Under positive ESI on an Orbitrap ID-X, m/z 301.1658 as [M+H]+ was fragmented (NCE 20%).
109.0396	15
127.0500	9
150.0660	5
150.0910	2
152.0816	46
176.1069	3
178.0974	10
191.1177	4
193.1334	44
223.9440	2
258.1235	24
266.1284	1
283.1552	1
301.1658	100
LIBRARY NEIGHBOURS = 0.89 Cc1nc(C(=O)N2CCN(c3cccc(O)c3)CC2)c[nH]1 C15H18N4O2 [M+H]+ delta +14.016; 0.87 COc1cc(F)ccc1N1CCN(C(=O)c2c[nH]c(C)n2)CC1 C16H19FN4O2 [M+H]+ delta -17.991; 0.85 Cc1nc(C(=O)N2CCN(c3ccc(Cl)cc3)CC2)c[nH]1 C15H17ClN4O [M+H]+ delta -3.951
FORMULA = C16H20N4O2
SMILES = COc1cccc(N2CCN(C(=O)c3[nH]ncc3C)CC2)c1
